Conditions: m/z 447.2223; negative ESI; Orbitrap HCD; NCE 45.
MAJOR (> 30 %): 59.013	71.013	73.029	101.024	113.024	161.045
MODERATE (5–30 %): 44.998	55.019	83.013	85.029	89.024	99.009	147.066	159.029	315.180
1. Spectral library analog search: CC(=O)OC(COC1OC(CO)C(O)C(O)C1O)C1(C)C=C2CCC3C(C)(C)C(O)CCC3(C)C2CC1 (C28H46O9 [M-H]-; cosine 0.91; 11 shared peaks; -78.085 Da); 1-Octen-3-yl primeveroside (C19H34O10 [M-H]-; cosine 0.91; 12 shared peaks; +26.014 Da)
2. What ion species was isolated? [M-H]-
3. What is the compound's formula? C21H36O10
4. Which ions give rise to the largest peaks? 101.024 C4H5O3-, 73.029 C3H5O2-, 71.013 C3H3O2-
5. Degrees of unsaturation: 4
6. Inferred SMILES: CC1(C)C2CCC(COC3OC(COC4OCC(O)(CO)C4O)C(O)C(O)C3O)C1C2
